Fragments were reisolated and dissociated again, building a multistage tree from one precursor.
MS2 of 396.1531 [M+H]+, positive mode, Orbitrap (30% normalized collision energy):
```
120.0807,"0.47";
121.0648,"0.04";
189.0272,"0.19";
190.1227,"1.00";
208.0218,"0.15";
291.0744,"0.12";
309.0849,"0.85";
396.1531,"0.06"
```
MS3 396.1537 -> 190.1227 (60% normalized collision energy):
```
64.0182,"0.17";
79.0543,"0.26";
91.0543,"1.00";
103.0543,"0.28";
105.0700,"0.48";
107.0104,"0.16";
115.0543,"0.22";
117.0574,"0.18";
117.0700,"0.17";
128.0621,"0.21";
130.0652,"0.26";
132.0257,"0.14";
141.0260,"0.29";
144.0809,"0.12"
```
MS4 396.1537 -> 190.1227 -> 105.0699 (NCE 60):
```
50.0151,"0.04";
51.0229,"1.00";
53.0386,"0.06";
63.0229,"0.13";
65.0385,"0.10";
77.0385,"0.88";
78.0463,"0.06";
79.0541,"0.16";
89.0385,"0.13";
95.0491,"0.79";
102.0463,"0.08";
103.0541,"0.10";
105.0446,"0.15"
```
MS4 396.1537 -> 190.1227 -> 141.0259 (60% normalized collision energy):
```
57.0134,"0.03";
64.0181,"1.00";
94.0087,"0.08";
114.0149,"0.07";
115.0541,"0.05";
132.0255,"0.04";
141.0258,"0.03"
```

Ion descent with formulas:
C19H21F3N3O3+ -(C7H5F3N2O2)-> C12H16NO+ -(C4H7NO)-> C8H9+
FORMULA: C19H20F3N3O3
SMILES: O=C(NC(CN1CCOCC1)c1ccccc1)c1cc(C(F)(F)F)c[nH]c1=O
